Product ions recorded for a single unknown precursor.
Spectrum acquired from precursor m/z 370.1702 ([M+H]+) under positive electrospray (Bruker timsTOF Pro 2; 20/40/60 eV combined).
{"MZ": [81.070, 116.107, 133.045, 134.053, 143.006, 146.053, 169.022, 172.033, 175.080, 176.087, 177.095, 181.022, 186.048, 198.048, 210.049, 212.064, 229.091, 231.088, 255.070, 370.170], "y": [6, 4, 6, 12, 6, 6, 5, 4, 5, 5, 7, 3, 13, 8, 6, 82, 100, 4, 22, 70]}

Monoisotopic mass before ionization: 369.1619
Annotate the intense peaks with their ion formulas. 255.070 C12H13ClFN2O+, 229.091 C11H15ClFN2+, 212.064 C11H12ClFN+
What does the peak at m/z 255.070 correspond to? C12H13ClFN2O+
Which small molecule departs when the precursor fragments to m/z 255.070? C6H13NO
Predicted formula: C18H25ClFN3O2
What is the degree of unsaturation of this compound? 7
Putative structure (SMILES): CN1CCC(NC(=O)NCC2CCC(O)C2)C1c1ccc(Cl)c(F)c1
